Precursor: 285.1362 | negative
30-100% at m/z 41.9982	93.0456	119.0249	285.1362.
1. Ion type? [M-H]-
2. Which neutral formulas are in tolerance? C15H18N4O2 (+1.7 ppm), C12H19FN4O3 (-2.2 ppm), C12H22ClF3N2 (+3.9 ppm), C10H19ClN8 (+4.7 ppm); 12 CHNOPSFCl formulas within 5 ppm
3. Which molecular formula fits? C15H18N4O2
4. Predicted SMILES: Cn1cc(C(=O)Nc2ccncc2)c(C2CCOCC2)n1
5. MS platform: Orbitrap ID-X
6. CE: NCE 45%
